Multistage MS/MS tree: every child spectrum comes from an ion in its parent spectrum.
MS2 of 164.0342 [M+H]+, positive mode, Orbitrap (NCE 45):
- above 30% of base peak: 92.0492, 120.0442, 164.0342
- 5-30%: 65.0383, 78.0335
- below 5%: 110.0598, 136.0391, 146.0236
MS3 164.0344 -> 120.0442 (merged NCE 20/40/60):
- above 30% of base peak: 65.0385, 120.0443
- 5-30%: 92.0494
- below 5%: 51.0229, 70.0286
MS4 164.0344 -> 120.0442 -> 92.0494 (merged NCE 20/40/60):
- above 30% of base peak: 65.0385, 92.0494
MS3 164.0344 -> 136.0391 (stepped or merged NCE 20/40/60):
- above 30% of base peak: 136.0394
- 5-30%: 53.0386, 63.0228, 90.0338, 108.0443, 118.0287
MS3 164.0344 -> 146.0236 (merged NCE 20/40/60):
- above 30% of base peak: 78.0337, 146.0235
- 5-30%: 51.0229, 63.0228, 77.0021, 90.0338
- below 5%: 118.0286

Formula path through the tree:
C8H6NO3+ -(CO2)-> C7H6NO+ -(CO)-> C6H6N+
C8H6NO3+ -(CO)-> C7H6NO2+
C8H6NO3+ -(H2O)-> C8H4NO2+
Q: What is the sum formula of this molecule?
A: C8H5NO3
Q: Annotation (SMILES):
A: O=C(O)c1cc2cnccc2o1
